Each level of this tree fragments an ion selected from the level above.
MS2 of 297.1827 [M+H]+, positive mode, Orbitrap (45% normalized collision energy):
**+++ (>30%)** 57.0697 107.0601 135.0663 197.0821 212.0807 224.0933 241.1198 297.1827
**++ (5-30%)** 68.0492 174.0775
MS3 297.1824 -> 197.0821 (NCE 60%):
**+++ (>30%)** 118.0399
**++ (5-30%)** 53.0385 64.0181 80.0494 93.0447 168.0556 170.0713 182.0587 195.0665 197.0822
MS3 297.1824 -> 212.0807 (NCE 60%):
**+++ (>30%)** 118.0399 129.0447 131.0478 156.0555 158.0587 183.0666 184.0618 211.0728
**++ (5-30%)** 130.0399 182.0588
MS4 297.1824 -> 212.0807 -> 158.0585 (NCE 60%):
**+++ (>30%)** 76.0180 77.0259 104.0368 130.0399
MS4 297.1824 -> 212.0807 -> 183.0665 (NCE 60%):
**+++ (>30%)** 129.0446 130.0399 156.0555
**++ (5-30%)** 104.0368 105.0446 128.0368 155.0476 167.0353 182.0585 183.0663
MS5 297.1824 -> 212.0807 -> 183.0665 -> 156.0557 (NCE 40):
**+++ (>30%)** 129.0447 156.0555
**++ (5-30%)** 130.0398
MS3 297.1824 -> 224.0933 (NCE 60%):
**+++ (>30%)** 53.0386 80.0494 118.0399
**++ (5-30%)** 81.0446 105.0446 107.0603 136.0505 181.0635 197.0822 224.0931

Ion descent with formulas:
C16H21N6+ -(C6H13)-> C10H8N6+ -(C2H2N2)-> C8H6N4+
C16H21N6+ -(C6H13)-> C10H8N6+ -(HN2)-> C10H7N4+ -(CHN)-> C9H6N3+
C16H21N6+ -(C4H11N)-> C12H10N5+
State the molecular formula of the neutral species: C16H20N6. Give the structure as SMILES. CC(C)Cn1ncc(Nc2ncnc3[nH]ccc23)c1C1CC1.
